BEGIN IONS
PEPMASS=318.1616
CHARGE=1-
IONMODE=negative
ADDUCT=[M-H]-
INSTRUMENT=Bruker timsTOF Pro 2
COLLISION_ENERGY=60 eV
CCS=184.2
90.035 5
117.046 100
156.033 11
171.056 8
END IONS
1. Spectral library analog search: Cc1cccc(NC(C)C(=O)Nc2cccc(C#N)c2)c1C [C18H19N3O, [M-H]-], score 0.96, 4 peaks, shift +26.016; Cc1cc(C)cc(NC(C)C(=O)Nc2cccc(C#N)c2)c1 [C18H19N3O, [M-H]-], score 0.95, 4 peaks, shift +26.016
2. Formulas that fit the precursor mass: C20H21N3O (+1.3 ppm), C10H19F2N9O (+2.5 ppm), C18H26NO2P (-3.9 ppm), C19H26ClNO (-4.4 ppm), C15H27FNO3P (-7.5 ppm); 23 CHNOPSFCl formulas within 10 ppm
3. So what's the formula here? C20H21N3O
4. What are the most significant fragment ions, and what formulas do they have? 171.056 C10H7N2O-, 156.033 C9H4N2O-, 117.046 C7H5N2-, 90.035 C6H4N-
5. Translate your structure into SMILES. CC(NC(c1ccccc1)C1CC1)C(=O)Nc1cccc(C#N)c1
